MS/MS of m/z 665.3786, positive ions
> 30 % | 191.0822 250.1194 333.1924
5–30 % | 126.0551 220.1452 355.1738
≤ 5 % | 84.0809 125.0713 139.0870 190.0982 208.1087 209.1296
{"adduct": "[2M+H]+", "formula": "C17H24N4O3", "fragments": "333.1924 C17H25N4O3+, 220.1452 C12H18N3O+, 191.0822 C10H11N2O2+", "groups": "amide; piperidine", "smiles": "CC(=O)N1CC(C(=O)N2CCCCC2c2nnc(C3CCC3)o2)C1", "instrument": "Bruker timsTOF Pro 2", "collision_energy": "20/40/60 eV combined", "ccs": "250.0"}
